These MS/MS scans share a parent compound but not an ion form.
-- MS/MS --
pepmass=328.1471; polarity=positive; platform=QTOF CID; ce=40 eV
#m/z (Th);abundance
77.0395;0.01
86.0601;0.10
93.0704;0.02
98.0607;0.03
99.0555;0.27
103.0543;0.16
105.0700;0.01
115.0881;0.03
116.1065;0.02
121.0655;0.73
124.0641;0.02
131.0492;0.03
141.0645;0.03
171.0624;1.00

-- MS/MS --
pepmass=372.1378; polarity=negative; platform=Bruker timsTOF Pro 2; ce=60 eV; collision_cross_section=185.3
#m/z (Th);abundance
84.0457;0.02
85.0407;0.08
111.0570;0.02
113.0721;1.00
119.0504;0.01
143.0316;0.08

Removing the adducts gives 327.1398 from 328.1471 as [M+H]+, 327.1396 from 372.1378 as [M+HCOO]-.
Question: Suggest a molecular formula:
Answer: C15H19F2N3O3
Question: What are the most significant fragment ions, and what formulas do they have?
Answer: from the [M+HCOO]- precursor, 143.0316 C7H5F2O-; 113.0721 C5H9N2O-; 85.0407 C3H5N2O-
Question: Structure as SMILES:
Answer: CC(NC(=O)N1CCNC(=O)CC1)c1ccc(OC(F)F)cc1
Question: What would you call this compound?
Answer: N-{1-[4-(difluoromethoxy)phenyl]ethyl}-5-oxo-1,4-diazepane-1-carboxamide
